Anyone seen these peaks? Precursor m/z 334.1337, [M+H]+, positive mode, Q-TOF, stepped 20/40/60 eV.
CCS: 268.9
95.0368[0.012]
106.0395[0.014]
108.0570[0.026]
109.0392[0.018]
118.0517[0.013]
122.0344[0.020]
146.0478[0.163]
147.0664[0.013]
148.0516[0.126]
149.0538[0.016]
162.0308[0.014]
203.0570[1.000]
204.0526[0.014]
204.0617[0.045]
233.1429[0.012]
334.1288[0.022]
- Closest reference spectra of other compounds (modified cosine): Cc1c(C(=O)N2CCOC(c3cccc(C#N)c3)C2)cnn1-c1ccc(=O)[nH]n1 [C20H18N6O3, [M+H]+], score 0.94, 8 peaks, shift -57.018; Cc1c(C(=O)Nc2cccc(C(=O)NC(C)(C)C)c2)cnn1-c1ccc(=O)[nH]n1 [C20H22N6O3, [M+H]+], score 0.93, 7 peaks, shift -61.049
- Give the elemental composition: C15H19N5O2S
- Which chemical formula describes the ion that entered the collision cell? C15H20N5O2S+
- Assigned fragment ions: 203.0570 C9H7N4O2+; 148.0516 C7H6N3O+
- For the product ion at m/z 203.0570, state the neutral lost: C6H13NS
- Give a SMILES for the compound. Cc1c(C(=O)NC2CCSC(C)C2)cnn1-c1ccc(=O)[nH]n1
